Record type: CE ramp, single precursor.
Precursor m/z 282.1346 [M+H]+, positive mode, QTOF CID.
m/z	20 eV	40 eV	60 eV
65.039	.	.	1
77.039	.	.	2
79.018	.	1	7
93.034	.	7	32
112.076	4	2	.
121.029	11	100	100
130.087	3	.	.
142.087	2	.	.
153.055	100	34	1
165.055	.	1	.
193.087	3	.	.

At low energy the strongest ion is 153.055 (C8H9O3+), but at high energy 121.029 (C7H5O2+) outgrows it.
Q: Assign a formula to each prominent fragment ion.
153.055 C8H9O3+; 121.029 C7H5O2+; 93.034 C6H5O+
Provide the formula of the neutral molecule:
C14H19NO5
Enter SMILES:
COC(=O)c1cc(CN(C)C(=O)C2(CO)CC2)oc1C
